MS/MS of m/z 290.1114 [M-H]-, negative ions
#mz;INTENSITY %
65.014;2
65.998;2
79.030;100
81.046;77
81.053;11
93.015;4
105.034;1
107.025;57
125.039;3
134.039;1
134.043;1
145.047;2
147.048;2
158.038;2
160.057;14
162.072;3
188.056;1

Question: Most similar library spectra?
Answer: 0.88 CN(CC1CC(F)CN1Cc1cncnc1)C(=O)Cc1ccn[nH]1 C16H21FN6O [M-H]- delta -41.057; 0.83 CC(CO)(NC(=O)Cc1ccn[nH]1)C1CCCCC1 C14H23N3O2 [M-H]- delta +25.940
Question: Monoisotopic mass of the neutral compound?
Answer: 291.1183
Question: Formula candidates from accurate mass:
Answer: C15H15F2N3O (+1.2 ppm), C10H13N9O2 (-1.9 ppm), C12H16F3N3O2 (-2.7 ppm), C9H17F4N3O3 (-6.6 ppm), C9H18ClN7O2 (-8.2 ppm); 24 CHNOPSFCl formulas within 10 ppm
Question: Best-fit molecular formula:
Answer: C15H15F2N3O
Question: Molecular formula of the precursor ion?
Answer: C15H14F2N3O-
Question: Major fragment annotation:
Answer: 160.057 C10H7FN-, 107.025 C5H3N2O-, 93.015 C6H2F-, 81.046 C4H5N2-, 79.030 C4H3N2-
Question: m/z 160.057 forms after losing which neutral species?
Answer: C5H7FN2O
Question: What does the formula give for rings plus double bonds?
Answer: 9
Question: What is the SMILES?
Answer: O=C(Cc1ccn[nH]1)NCC1(c2ccc(F)cc2F)CC1
Question: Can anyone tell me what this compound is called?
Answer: N-{[1-(2,4-difluorophenyl)cyclopropyl]methyl}-2-(1H-pyrazol-5-yl)acetamide
Question: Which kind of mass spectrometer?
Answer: Bruker timsTOF Pro 2
Question: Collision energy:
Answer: 60 eV
Question: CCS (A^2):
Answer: 162.2
